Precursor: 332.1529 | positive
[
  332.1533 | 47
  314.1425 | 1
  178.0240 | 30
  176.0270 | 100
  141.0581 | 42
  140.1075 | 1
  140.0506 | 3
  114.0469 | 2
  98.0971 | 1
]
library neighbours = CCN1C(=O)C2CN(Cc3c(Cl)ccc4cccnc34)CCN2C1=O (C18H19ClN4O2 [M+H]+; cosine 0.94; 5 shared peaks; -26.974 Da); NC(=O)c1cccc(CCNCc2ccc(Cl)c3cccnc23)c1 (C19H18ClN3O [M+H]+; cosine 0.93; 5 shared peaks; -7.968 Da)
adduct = [M+H]+
neutral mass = 331.1451
candidate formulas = C18H22ClN3O (+1.5 ppm), C16H27ClNO2P (-3.5 ppm), C8H23ClFN9S (-4.1 ppm), C12H27Cl2N3O3 (+8.1 ppm); 43 CHNOPSFCl formulas within 10 ppm
formula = C18H22ClN3O
fragments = 176.0270 C10H7ClN+; 141.0581 C10H7N+
rdbe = 9
smiles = CC(=O)N1CCCC(CNCc2ccc(Cl)c3cccnc23)C1
instrument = Bruker timsTOF Pro 2
collision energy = 20/40/60 eV combined
ccs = 178.3
